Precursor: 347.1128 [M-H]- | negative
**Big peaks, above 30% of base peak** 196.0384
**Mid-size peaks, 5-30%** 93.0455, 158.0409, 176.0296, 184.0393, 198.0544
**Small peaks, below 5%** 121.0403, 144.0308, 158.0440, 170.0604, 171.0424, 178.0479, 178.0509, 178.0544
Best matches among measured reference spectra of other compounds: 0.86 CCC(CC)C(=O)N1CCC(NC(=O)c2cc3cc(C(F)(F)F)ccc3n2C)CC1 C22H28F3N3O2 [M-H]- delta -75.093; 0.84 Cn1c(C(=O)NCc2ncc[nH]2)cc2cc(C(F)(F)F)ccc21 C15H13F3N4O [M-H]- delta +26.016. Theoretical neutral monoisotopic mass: 348.1198. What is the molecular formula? C17H15F3N4O. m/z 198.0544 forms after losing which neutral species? C7H7N3O. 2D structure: Cc1nccc(CNC(=O)c2cc3cc(C(F)(F)F)ccc3n2C)n1. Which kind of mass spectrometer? Bruker timsTOF Pro 2. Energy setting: 60 eV. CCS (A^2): 183.5.
